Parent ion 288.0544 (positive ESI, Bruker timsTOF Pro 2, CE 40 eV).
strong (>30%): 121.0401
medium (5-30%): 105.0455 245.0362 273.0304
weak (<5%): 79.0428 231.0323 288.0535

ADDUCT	[M+H]+
NEUTRAL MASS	287.0462
FRAGMENTS	273.0304 C13H8ClN3O2+; 79.0428 C5H5N+
FORMULA	C14H10ClN3O2
RDBE	11
GROUPS	methoxy, benzene ring, pyridine, aryl chloride
SMILES	COc1ccc(Cl)cc1-c1nc(-c2ccncc2)no1
